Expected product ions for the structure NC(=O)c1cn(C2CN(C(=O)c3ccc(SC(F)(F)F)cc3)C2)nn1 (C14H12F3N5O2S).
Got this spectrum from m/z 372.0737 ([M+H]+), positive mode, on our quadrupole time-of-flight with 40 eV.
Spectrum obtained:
- S (30-100%): 204.9936 [C8H4F3OS+]
- M (5-30%): 176.9993; 206.9908
- W (0-5%): 95.0296; 135.9987
CCS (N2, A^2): 189.4
